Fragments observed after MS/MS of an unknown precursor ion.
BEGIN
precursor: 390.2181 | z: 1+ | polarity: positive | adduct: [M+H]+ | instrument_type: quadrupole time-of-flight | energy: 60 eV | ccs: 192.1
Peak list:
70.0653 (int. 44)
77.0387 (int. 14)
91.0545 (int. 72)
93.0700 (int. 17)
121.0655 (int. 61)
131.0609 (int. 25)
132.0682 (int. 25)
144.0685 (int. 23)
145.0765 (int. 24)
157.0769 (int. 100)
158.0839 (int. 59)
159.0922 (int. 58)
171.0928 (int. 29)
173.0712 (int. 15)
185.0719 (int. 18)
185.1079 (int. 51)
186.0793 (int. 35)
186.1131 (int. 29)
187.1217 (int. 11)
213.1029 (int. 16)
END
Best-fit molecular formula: C24H27N3O2
Substructure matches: lactam; benzene ring; imidazole
Molecular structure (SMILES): C=CCN1CC(c2nc3ccccc3n2CCCOc2ccccc2C)CC1=O
